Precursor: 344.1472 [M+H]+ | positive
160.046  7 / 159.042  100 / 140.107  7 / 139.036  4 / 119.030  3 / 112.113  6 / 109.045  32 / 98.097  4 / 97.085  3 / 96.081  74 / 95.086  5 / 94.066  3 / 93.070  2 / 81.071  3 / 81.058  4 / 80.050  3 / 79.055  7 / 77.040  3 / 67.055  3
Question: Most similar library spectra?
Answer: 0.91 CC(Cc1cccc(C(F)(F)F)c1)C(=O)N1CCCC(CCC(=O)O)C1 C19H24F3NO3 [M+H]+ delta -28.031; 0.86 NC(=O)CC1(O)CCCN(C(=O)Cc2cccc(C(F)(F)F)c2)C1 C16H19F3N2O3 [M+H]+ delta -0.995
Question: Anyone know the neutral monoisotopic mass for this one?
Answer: 343.1395
Question: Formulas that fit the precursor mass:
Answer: C17H20F3NO3 (+1.2 ppm), C23H21NS (+1.3 ppm), C16H22FNO6 (-9.3 ppm); 55 CHNOPSFCl formulas within 10 ppm
Question: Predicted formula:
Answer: C17H20F3NO3
Question: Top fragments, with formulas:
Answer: 159.042 C8H6F3+; 140.107 C8H14NO+; 112.113 C7H14N+; 109.045 C7H6F+; 98.097 C6H12N+; 96.081 C6H10N+; 95.086 C7H11+; 81.058 C5H7N+
Question: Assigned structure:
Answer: OC(=O)CC1CCCN(C(=O)Cc2ccc(C(F)(F)F)cc2)CC1
Question: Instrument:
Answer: Bruker timsTOF Pro 2
Question: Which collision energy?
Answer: 60 eV
Question: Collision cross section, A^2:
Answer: 178.5
